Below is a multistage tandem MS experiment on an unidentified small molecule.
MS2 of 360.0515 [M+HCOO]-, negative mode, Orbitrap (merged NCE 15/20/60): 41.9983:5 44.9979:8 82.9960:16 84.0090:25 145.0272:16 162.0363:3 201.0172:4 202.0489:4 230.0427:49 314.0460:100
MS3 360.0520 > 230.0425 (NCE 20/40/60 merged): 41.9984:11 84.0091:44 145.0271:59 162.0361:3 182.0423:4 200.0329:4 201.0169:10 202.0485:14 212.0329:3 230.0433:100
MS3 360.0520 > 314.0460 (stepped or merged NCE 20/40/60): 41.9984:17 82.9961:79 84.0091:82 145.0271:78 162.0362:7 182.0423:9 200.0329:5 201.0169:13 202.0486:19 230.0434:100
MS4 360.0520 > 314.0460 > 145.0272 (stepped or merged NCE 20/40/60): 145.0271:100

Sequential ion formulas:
C15H13F3NO4S- -(CH2O2)-> C14H11F3NO2S- -(C7H7NO2S)-> C7H4F3-
FORMULA	C14H12F3NO2S
SMILES	O=C(NCC(O)c1cccs1)c1cccc(C(F)(F)F)c1
